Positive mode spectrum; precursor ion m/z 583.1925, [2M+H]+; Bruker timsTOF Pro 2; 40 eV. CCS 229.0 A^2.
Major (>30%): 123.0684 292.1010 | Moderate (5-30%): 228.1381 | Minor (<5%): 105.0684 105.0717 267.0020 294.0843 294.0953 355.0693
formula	C15H17NO3S
precursor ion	C30H35N2O6S2+
fragments	292.1010 C15H18NO3S+, 123.0684 C7H9NO+
smiles	Cc1cccc(CS(=O)(=O)Cc2ccn(C)c(=O)c2)c1
name	1-methyl-4-{[(3-methylphenyl)methanesulfonyl]methyl}-1,2-dihydropyridin-2-one
